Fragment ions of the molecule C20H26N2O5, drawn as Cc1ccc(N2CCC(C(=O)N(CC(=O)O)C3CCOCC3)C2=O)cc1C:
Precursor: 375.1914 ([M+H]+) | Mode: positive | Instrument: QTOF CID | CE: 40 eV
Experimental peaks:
188.1080 100 C12H14NO+
216.1028 96 C13H14NO2+
146.0607 17 C9H8NO+
245.1297 12 C14H17N2O2+
160.1124 7 C11H14N+
160.0768 4 C10H10NO+
234.1128 4
114.0917 3 C6H12NO+
170.0966 2 C12H12N+
Ion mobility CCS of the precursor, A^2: 193.5
